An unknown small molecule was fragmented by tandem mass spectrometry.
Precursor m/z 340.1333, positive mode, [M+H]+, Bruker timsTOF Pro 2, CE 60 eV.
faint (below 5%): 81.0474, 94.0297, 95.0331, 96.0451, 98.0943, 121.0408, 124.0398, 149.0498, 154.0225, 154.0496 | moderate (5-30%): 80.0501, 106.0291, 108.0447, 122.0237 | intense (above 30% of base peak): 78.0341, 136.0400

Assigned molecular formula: C15H21N3O4S
Can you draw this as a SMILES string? COc1ncccc1C(=O)N1CC(S(=O)(=O)NC2CCCC2)C1
Give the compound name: N-cyclopentyl-1-(2-methoxypyridine-3-carbonyl)azetidine-3-sulfonamide
